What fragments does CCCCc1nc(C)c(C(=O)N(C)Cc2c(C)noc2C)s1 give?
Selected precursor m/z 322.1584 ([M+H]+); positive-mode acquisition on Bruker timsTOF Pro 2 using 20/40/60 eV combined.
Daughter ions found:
70.9954:7 84.0810:8 101.0425:6 110.0608:7 113.0303:28 154.0696:7 155.0770:8 156.0852:23 182.0645:27 211.0904:6 213.1064:34 322.1590:100
CCS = 179.4
